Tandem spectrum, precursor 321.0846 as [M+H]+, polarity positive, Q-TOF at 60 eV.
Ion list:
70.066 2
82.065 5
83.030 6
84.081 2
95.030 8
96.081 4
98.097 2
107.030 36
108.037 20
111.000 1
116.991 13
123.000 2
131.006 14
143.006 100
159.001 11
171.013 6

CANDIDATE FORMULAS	C13H18ClFN2O2S (+3.7 ppm), C9H22FN2O3PS2 (-6.3 ppm), C14H10F6N2 (+7.8 ppm); 82 CHNOPSFCl formulas within 10 ppm
FORMULA	C13H18ClFN2O2S
DIAGNOSTIC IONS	70.066 = pyrrolinium (proline/pyrrolidine immonium)
SMILES	CNCC1CCCN1S(=O)(=O)c1cc(C)c(F)cc1Cl
